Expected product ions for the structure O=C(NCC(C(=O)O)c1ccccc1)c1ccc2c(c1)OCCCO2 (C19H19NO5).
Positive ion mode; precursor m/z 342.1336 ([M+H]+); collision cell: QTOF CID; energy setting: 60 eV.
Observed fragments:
strong (>30%): 107.0130 121.0289 137.0238 149.0241 177.0552
medium (5-30%): 77.0392 91.0547 93.0700 103.0545 109.0290 121.0651 136.0164 149.0602
weak (<5%): 81.0338
